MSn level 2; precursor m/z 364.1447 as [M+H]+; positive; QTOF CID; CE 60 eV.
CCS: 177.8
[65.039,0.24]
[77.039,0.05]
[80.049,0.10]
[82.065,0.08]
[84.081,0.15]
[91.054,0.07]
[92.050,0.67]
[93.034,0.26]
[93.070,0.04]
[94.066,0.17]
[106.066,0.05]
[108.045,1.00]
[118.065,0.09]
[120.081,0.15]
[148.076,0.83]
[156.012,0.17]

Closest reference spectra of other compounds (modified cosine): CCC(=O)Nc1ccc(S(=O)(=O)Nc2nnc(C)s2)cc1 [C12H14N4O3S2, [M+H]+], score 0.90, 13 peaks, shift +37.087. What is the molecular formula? C16H21N5O3S. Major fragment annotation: 156.012 C6H6NO2S+, 148.076 C9H10NO+, 120.081 C8H10N+, 94.066 C6H8N+, 92.050 C6H6N+, 84.081 C5H10N+, 80.049 C5H6N+, 65.039 C5H5+. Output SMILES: CCC(=O)Nc1ccc(S(=O)(=O)N2CCCC(n3cncn3)C2)cc1.
